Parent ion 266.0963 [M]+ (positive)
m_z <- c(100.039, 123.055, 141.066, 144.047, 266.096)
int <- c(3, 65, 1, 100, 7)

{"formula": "C12H16N3O2S+", "fragments": "144.047 C6H10NOS+; 123.055 C6H7N2O+", "class": "Pyrimidines and pyrimidine derivatives", "smiles": "Cc1ncc(C[n+]2csc(CCO)c2C)c(=O)[nH]1", "name": "Oxythiamine", "instrument": "Orbitrap ID-X", "collision_energy": "NCE 20%"}
